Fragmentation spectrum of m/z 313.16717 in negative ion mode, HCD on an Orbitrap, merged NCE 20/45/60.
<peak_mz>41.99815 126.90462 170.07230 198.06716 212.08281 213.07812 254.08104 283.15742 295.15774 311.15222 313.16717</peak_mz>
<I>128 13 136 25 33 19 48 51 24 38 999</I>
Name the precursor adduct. [M-H]-. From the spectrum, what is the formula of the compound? C17H22N4O2. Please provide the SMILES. CCC(C)C(CO)NC(=O)c1cccc(Nc2ncccn2)c1.
